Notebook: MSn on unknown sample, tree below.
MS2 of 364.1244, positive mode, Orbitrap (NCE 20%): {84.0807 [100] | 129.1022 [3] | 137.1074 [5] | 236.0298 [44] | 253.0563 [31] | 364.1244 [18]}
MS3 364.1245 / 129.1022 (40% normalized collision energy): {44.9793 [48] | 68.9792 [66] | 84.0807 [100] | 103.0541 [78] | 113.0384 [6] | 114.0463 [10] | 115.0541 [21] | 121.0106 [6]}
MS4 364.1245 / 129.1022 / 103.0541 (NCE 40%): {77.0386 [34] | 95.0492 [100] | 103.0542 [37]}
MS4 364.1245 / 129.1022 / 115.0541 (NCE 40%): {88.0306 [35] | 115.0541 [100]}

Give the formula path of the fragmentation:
C18H23ClN3OS+, minus C12H10ClNS gives C6H13N2O+
{"adduct": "[M+H]+", "formula": "C18H22ClN3OS", "smiles": "c1(C(C)NC(=O)C2CCCCN2)nc(-c2ccc(Cl)cc2)c(C)s1"}
